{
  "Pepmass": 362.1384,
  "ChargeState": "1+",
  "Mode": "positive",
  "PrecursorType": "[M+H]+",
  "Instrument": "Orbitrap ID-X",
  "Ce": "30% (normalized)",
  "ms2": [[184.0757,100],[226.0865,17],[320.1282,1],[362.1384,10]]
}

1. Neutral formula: C22H19NO4
2. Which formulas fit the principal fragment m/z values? 226.0865 C14H12NO2+, 184.0757 C12H10NO+
3. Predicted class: Benzenoids > Benzene and substituted derivatives > Diphenylmethanes
4. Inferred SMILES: C(C)(=O)Oc1ccc(C(c2ccc(OC(C)=O)cc2)c2ccccn2)cc1
5. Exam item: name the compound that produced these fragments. bisacodyl
